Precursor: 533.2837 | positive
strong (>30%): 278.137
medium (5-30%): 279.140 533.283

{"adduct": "[2M+Na]+", "formula": "C13H21NO4", "precursor_ion": "C26H42N2NaO8+", "fragments": "278.137 C13H21NNaO4+", "instrument": "Bruker timsTOF Pro 2", "collision_energy": "20 eV", "ccs": "214.2"}
